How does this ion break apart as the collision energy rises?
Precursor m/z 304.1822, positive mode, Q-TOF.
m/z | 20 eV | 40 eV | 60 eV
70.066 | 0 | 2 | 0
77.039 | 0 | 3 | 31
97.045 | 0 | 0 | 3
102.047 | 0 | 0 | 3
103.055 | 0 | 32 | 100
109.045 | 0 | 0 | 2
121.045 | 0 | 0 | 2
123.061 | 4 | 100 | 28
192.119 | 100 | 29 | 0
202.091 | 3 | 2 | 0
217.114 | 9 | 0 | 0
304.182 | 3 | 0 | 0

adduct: [M+H]+
formula: C17H22FN3O
smiles: C1CC1N(CCc1cccc(F)c1)Cc1nnc(C(C)C)o1
